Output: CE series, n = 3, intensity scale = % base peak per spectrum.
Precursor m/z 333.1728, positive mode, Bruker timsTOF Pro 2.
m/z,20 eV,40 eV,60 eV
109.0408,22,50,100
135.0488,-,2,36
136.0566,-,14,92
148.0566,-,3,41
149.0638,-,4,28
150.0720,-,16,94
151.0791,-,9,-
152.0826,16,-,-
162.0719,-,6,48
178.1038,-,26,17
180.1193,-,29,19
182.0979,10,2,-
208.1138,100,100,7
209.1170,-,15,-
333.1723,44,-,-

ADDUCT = [M+H]+
FORMULA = C17H21FN4O2
SMILES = Cc1[nH]ncc1C(=O)NC(C)c1cc(F)ccc1N1CCOCC1
NAME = N-{1-[5-fluoro-2-(morpholin-4-yl)phenyl]ethyl}-5-methyl-1H-pyrazole-4-carboxamide
